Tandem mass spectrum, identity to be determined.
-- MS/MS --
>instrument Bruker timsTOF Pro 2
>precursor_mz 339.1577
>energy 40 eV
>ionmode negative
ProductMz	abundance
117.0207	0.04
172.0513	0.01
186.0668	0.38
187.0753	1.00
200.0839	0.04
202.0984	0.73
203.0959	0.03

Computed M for [M-H]-: 339.1577 + 1.0073 = 340.1650
A 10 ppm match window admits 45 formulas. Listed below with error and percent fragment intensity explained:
C17H20N6O2 +0.6 ppm, 100%
C12H21ClN10 +3.1 ppm, 100%
C16H24N2O6 +4.5 ppm, 100%
Candidates C17H20N6O2 and C12H21ClN10 share identical fragment coverage; final call C17H20N6O2 (+0.6 ppm, RDBE 11).
Observed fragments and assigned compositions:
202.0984 C11H12N3O-, loss of C6H7N3O
200.0839 C11H10N3O-, loss of C6H9N3O
186.0668 C10H8N3O-, loss of C7H11N3O
117.0207 C5HN4-, loss of C12H18N2O2
What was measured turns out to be COc1cccc(-c2cc(NC(=O)NCc3ccnn3C)n(C)n2)c1, i.e. C17H20N6O2.
